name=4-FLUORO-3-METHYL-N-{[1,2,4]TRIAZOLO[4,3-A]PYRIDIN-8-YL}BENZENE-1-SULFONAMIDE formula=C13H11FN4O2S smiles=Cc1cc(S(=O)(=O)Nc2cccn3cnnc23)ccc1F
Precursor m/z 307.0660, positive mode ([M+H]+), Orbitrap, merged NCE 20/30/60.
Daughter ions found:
strong (>30%): 134.0585 [C6H6N4+] 307.0662 [C13H12FN4O2S+]
medium (5-30%): 80.0365 107.0474 109.0445 [C7H6F+] 173.0068 [C7H6FO2S+]
weak (<5%): 137.0508 214.0775 241.0886
